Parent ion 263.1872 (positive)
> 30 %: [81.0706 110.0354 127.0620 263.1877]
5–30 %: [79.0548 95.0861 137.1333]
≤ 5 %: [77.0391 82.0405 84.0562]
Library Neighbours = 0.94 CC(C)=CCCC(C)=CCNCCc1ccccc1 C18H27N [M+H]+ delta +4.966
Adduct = [M+H]+
Candidate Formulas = C14H22N4O (+2.1 ppm), C11H23FN4O2 (-2.2 ppm), C12H27N2O2P (-4.2 ppm), C13H26O5 (+7.2 ppm); 7 CHNOPSFCl formulas within 10 ppm
Formula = C14H22N4O
Precursor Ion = C14H23N4O+
Fragments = 137.1333 C10H17+; 127.0620 C4H7N4O+; 110.0354 C4H4N3O+; 95.0861 C7H11+; 81.0706 C6H9+
Smiles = CC1(C)C2CCC1(C)C(NC(=O)Nc1cn[nH]c1)C2
Instrument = Bruker timsTOF Pro 2
Collision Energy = stepped 20/40/60 eV
Ccs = 165.9
